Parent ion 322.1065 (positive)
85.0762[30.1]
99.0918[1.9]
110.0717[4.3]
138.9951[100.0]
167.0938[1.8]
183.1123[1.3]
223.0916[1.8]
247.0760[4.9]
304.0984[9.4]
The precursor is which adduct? [M+H]+
What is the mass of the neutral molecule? 321.0993
Which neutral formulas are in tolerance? C14H16ClN5O2 (-0.1 ppm), C14H15F4NO3 (+1.3 ppm), C12H20FN3O2S2 (+3.5 ppm), C8H16F4N5O2P (+4.5 ppm); 33 CHNOPSFCl formulas within 5 ppm
Formula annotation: C14H16ClN5O2
Functional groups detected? amide; methoxy; benzene ring; aryl chloride
Give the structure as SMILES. COc1nc(CNC(=O)c2ccccc2Cl)nc(N(C)C)n1
Which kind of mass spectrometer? Orbitrap ID-X
Which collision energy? NCE 45%
